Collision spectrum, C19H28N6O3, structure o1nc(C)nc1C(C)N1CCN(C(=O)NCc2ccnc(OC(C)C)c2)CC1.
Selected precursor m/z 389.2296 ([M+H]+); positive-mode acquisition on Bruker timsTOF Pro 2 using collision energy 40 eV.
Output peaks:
84.0812 5 C5H10N+
113.1077 100 C6H13N2+
139.0877 16 C7H11N2O+
151.0513 4 C7H7N2O2+
182.0931 3
220.1083 2 C11H14N3O2+
263.1503 72 C13H19N4O2+
